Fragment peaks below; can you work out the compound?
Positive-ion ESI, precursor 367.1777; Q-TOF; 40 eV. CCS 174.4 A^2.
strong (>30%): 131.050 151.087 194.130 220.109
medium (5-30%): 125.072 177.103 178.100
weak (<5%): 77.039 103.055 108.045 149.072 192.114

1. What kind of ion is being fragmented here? [M+H]+
2. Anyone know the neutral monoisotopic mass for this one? 366.1692
3. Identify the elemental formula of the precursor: C20H23N4O3+
4. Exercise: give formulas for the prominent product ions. 194.130 C10H16N3O+, 151.087 C8H11N2O+, 131.050 C9H7O+
5. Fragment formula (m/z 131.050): C9H7O+
6. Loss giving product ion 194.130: C10H7NO2
7. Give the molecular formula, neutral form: C20H22N4O3
8. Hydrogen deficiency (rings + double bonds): 12
9. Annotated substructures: methoxy; urea; benzene ring; pyridine; piperazine; furan
10. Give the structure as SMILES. COc1ccnc(N2CCN(C(=O)NCc3cc4ccccc4o3)CC2)c1
